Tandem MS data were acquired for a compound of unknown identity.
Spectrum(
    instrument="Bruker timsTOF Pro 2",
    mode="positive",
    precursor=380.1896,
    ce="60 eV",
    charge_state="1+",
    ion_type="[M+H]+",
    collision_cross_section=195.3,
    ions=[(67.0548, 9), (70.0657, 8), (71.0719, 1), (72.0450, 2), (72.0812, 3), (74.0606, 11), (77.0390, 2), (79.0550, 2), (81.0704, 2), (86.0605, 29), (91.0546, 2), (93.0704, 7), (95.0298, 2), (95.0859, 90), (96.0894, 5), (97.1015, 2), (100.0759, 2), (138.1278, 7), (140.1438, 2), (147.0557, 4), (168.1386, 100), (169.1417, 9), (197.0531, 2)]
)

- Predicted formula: C18H23F2N5O2
- Which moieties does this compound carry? tertiary amine, benzene ring, morpholine
- Structure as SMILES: FC(F)Oc1ccc(-n2nnnc2CN2CCOC3(CCCCC3)C2)cc1
